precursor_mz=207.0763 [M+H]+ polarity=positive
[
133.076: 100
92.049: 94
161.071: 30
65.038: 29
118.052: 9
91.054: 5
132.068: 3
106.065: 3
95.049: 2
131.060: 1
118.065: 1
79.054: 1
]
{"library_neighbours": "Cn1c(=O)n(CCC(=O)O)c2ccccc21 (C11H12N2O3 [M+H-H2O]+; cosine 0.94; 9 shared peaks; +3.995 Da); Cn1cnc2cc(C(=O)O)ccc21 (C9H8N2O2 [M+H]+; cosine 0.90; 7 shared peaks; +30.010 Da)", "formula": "C10H10N2O3", "neutral_losses": "CH2O2 (formic acid (or H2O + CO)) to 161.071", "smiles": "Cn1c(=O)n(CC(=O)O)c2ccccc21", "instrument": "Orbitrap ID-X", "collision_energy": "60% (normalized)"}
